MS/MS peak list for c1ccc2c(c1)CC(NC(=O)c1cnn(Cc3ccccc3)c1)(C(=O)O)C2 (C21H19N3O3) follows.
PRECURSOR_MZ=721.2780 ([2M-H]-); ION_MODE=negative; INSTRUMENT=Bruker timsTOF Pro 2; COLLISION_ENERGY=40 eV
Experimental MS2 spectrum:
| m/z | rel. int. |
|---|---|
| 159.045 | 2 |
| 200.083 | 4 |
| 316.145 | 8 |
| 360.135 | 100 |
